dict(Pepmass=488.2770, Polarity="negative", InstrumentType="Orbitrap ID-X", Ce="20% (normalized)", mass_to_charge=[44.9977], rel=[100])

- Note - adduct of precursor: [M+HCOO]-
- Formula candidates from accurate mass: C25H37N3O4 (+0.9 ppm), C21H41F3NO3P (+2.7 ppm), C19H39F2N3O6 (-4.3 ppm), C25H40ClF2NO (+4.8 ppm); 34 CHNOPSFCl formulas within 5 ppm
- Neutral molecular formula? C25H37N3O4
- Best-matching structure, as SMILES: CCOc1cc2c(cc1CNC(=O)N1CCC(CC(=O)NC3CCCC3)CC1)OC(C)C2
